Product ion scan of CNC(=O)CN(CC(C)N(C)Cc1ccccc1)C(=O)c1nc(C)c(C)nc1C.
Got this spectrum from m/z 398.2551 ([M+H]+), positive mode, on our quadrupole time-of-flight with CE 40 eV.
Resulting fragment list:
70.0657	2	C4H8N+
80.0500	8
91.0549	6	C7H7+
121.0764	100	C7H9N2+
149.0713	31	C8H9N2O+
162.1029	5	C9H12N3+
167.0818	2	C8H11N2O2+
218.1292	32	C12H16N3O+
220.1450	5	C12H18N3O+
246.1243	5	C13H16N3O2+
277.1664	28	C14H21N4O2+
CCS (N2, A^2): 193.1
